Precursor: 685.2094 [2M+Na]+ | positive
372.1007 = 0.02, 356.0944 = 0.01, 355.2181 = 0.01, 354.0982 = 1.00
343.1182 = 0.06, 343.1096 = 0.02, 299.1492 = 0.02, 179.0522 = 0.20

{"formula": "C17H18ClN3O2", "instrument": "Bruker timsTOF Pro 2", "collision_energy": "40 eV", "ccs": "261.0"}
